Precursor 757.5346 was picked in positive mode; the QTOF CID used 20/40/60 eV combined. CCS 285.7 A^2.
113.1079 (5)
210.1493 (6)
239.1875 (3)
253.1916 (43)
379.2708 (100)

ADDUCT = [2M+H]+
FORMULA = C20H34N4O3
PRECURSOR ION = C40H69N8O6+
RDBE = 6
SMILES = CC(C)(C)c1nc(CN2CCCN(C(=O)C(O)C3CCCCC3)CC2)no1
